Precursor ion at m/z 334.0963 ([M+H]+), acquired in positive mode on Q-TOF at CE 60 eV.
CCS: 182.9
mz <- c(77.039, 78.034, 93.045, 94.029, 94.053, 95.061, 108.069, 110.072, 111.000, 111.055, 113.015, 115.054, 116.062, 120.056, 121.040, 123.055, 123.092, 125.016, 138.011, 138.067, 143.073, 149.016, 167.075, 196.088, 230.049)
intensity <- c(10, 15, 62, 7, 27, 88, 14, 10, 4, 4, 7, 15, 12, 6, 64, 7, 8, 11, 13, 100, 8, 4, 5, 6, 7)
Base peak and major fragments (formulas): 138.067 C6H8N3O+; 121.040 C6H5N2O+; 95.061 C5H7N2+; 94.053 C5H6N2+; 93.045 C5H5N2+. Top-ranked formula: C16H16ClN3O3. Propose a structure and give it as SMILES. CCC(NC(=O)c1cnnc(C)c1)(C(=O)O)c1ccc(Cl)cc1. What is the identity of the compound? 2-(4-chlorophenyl)-2-[(6-methylpyridazin-4-yl)formamido]butanoic acid.
